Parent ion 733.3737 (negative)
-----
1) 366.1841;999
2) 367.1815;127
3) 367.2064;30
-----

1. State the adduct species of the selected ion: [2M-H]-
2. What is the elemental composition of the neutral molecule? C21H25N3O3
3. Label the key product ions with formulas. 366.1841 C21H24N3O3-
4. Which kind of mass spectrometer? Bruker timsTOF Pro 2
5. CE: 20 eV
6. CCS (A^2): 272.2
